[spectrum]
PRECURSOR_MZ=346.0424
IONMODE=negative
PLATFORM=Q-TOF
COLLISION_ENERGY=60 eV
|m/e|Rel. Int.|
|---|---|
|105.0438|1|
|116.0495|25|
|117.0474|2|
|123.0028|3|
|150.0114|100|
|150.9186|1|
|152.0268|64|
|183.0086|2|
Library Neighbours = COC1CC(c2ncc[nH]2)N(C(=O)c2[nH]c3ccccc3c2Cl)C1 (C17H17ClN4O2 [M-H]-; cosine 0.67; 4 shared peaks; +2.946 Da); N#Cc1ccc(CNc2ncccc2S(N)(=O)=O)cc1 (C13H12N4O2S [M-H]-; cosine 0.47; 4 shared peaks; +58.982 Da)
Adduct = [M-H]-
Formula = C16H14ClN3O2S
Fragments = 152.0268 C8H7ClN-, 150.0114 C8H5ClN-, 116.0495 C8H6N-
Smiles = O=C(Nc1nc(C2CC2)cs1)C(=O)N1CCc2cc(Cl)ccc21
